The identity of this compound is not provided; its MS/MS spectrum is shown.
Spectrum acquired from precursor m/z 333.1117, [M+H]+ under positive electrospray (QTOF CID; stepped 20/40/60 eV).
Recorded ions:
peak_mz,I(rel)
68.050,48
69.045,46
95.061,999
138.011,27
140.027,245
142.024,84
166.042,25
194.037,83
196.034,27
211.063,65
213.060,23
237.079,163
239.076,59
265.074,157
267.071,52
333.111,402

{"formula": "C16H17ClN4O2", "groups": "amide, lactam, benzene ring, pyrazole, aryl chloride", "smiles": "CC(C(=O)NC1CCN(c2ccc(Cl)cc2)C1=O)n1cccn1"}
